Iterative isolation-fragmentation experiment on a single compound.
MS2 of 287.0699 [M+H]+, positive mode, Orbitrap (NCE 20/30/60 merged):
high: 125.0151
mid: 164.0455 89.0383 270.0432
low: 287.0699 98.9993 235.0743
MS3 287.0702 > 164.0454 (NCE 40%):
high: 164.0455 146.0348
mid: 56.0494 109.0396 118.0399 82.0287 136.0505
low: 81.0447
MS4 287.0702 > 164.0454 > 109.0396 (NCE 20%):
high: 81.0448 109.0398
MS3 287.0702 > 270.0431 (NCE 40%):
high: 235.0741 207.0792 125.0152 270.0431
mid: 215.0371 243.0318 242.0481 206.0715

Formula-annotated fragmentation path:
C14H12ClN4O+ -(H3N)-> C14H9ClN3O+
{"formula": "C14H11ClN4O", "smiles": "O=C(NCc1cccc(Cl)c1)c1cc2ncccn2n1"}
